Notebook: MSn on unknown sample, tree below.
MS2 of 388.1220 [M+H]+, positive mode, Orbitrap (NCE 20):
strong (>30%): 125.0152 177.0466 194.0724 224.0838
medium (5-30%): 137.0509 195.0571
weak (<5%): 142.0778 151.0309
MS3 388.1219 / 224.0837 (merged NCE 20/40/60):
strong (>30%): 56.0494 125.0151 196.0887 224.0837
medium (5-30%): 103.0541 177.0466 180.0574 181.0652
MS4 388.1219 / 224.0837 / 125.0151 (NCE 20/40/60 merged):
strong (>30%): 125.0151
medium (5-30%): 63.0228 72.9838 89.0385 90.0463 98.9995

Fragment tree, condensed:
C20H20ClFN3O2+, minus C8H5FN2O gives C12H15ClNO+, minus C5H9NO gives C7H6Cl+
Question: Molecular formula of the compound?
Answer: C20H19ClFN3O2
Question: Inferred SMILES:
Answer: n1c(-c2ccc(F)cc2)noc1CNC1(Cc2ccc(Cl)cc2)CCOC1
